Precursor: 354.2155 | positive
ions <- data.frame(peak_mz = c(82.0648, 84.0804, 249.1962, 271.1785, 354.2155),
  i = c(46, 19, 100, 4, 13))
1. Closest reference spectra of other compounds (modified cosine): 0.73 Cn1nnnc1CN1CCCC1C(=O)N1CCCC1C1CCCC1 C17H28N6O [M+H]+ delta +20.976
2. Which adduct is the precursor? [M+Na]+
3. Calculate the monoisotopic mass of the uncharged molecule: 331.2260
4. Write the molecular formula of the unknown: C19H29N3O2
5. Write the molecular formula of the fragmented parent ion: C19H29N3NaO2+
6. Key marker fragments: 84.0804 = tetrahydropyridinium (piperidine type)
7. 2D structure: Cc1cc(C2CCCN2CC(=O)N2CCCC3CCCCC32)no1
8. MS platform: Orbitrap ID-X
9. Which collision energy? NCE 30%
